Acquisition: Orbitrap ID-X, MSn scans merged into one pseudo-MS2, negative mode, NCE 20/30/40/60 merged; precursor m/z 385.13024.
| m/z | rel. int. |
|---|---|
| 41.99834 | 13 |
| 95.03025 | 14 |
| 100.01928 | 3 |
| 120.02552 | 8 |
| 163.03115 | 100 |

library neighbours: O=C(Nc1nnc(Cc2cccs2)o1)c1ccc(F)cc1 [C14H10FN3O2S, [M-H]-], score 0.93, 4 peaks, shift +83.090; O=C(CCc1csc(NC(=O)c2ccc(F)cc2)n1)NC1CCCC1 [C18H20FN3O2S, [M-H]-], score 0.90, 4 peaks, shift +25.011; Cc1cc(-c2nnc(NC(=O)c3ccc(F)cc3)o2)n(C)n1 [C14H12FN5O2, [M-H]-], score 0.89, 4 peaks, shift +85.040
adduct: [M-H]-
neutral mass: 386.1366
candidate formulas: C14H22N6O5S (+0.7 ppm), C9H20ClF5N8O (+1.7 ppm), C17H18F4N4O2 (+2.4 ppm), C19H27FO3S2 (-2.7 ppm), C11H21ClF2N8O3 (-4.7 ppm); 62 CHNOPSFCl formulas within 5 ppm
formula: C17H18F4N4O2
fragments: 163.03115 C8H4FN2O-, 95.03025 C6H4F-, 41.99834 CNO-
diagnostic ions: 41.99834 = cyanate
smiles: c1(-c2ccc(F)cc2)nc(CN2CCC(C(=O)NCC(F)(F)F)CC2)no1
